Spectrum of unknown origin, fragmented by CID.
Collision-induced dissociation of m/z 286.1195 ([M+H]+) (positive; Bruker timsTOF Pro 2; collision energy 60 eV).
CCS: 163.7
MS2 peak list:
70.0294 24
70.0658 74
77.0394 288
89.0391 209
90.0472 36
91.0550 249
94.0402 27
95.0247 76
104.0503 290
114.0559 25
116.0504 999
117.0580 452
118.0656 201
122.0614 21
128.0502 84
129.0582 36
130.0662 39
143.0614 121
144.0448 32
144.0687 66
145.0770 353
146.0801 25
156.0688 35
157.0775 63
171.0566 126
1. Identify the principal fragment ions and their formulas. 171.0566 C10H7N2O+; 145.0770 C9H9N2+; 143.0614 C9H7N2+; 128.0502 C9H6N+; 77.0394 C6H5+
2. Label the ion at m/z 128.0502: C9H6N+
3. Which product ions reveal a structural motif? 77.0394 = phenyl, 70.0658 = pyrrolinium (proline/pyrrolidine immonium)
4. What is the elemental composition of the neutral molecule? C15H15N3O3
5. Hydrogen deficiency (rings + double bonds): 10
6. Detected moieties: carboxylic acid, amide, benzene ring, pyrrolidine, imidazole
7. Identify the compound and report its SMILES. O=C(O)C1CCCN1C(=O)c1cncn1-c1ccccc1
